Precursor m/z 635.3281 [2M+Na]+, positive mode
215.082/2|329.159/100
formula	C15H22N4O3
precursor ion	C30H44N8NaO6+
fragments	329.159 C15H22N4NaO3+
groups	amide; lactam; pyrazole
smiles	O=C1CCN(C(=O)c2cc3n(n2)CCCO3)CCCCCN1
name	5-{5H,6H,7H-pyrazolo[3,2-b][1,3]oxazine-2-carbonyl}-1,5-diazecan-2-one
instrument	Bruker timsTOF Pro 2
collision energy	60 eV
ccs	241.0
